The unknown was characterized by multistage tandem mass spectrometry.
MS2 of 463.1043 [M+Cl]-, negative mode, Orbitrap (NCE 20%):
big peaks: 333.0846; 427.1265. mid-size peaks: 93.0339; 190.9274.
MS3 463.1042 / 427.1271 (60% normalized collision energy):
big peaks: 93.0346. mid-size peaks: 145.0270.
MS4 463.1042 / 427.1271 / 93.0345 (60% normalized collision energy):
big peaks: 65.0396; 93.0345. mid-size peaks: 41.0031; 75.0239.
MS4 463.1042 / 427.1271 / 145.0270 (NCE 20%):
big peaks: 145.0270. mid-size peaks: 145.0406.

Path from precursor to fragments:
C23H19ClF3N2O3-, minus ClH gives C23H18F3N2O3-, minus C17H13F3N2O2 gives C6H5O-
C23H19ClF3N2O3-, minus ClH gives C23H18F3N2O3-, minus C16H14N2O3 gives C7H4F3-
What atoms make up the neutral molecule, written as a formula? C23H19F3N2O3. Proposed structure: FC(F)(F)c1ccccc1C(=O)Nc1ccccc1C(=O)NCCOc1ccccc1.
